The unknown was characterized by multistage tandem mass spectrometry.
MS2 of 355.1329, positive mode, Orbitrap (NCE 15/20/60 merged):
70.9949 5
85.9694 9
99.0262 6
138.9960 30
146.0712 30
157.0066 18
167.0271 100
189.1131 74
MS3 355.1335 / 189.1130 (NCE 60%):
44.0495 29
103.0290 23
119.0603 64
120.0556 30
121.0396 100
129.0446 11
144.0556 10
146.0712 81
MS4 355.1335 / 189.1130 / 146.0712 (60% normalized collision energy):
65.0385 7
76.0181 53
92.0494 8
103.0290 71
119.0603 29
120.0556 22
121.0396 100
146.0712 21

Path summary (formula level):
C17H19N6OS+, minus C7H6N2OS gives C10H13N4+, minus C2H5N gives C8H8N3+
In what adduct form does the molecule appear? [M+H]+. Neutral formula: C17H18N6OS. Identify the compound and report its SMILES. N#Cc1ccc(N2CCN(C(=O)Nc3nc(C4CC4)cs3)CC2)nc1.
